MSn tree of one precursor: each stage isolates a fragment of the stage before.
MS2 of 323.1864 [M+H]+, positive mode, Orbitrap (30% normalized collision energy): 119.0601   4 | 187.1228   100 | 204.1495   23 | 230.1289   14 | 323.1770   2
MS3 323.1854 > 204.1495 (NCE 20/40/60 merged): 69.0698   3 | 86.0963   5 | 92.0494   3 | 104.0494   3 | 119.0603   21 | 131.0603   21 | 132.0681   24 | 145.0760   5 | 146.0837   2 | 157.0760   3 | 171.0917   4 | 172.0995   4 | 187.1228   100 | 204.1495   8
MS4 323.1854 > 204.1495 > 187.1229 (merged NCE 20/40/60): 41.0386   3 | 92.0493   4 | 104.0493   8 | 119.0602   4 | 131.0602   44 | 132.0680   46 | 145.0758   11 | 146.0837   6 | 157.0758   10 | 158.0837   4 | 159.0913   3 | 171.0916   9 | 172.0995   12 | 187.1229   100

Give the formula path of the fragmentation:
C19H23N4O+ -(C7H5NO)-> C12H18N3+ -(H3N)-> C12H15N2+
formula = C19H22N4O
smiles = [nH]1c(C(NC(=O)Nc2ccccc2)C(C)CC)nc2ccccc12
